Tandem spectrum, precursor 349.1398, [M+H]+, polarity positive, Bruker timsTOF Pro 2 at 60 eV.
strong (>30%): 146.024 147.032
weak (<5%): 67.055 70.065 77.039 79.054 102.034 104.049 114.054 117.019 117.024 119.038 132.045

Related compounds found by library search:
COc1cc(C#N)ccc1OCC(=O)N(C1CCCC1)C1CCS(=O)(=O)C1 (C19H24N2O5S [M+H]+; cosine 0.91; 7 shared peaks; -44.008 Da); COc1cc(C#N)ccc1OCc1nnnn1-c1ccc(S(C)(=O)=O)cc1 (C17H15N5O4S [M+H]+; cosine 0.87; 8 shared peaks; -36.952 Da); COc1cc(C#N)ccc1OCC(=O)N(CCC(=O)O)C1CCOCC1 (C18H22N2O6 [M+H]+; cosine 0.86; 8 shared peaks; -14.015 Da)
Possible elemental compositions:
C17H20N2O6 (+1.1 ppm), C23H21FS (-6.5 ppm), C17H29ClOS2 (-6.6 ppm); 86 CHNOPSFCl formulas within 10 ppm
Deduce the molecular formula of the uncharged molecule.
C17H20N2O6
What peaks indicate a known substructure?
77.039 = phenyl
What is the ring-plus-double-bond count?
9
SMILES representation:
COc1cc(C#N)ccc1OCC(=O)N(CC(=O)O)C1CCOCC1
